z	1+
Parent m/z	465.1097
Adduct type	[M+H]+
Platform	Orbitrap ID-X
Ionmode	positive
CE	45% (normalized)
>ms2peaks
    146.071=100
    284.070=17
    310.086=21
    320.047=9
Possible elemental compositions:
C17H25N2O9PS (+1.3 ppm), C22H18Cl2N8 (-1.6 ppm), C12H27Cl2N8O3PS (-3.7 ppm); 202 CHNOPSFCl formulas within 5 ppm
Write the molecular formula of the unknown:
C22H18Cl2N8
Elucidated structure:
Cc1cnc(-c2cnc(NCCNc3ccc(C#N)cn3)nc2-c2ccc(Cl)cc2Cl)[nH]1
